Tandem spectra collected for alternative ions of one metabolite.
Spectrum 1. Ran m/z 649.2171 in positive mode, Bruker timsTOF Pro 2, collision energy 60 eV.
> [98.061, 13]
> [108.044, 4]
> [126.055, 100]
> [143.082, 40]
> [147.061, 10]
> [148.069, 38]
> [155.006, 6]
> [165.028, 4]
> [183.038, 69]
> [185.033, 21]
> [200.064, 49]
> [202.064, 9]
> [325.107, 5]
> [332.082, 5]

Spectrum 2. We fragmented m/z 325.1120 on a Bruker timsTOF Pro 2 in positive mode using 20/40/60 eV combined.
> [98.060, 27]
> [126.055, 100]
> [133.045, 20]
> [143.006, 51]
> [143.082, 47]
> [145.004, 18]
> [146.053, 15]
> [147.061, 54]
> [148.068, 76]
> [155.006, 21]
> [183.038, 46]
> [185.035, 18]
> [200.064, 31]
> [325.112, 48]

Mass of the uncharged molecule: 324.1049 from 649.2171 as [2M+H]+; 324.1047 from 325.1120 as [M+H]+.
{"formula": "C16H18ClFN2O2", "fragments": "from the [M+H]+ precursor, 148.068 C10H9F+, 147.061 C10H8F+, 143.082 C6H11N2O2+, 143.006 C7H5ClF+, 126.055 C6H8NO2+", "smiles": "O=C1CC(C(=O)NCC2(c3ccc(F)cc3Cl)CC2)CCN1", "name": "N-{[1-(2-chloro-4-fluorophenyl)cyclopropyl]methyl}-2-oxopiperidine-4-carboxamide"}
